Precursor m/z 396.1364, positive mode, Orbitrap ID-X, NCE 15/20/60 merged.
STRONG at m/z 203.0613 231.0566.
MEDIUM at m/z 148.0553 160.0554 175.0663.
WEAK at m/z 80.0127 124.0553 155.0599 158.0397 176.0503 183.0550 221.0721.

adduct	[M+H]+
neutral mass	395.1281
formula	C21H18FN3O4
fragments	231.0566 C12H8FN2O2+, 203.0613 C11H8FN2O+, 175.0663 C10H8FN2+
smiles	O=C(Cn1nc(-c2ccccc2F)ccc1=O)NC(Cc1ccccc1)C(=O)O
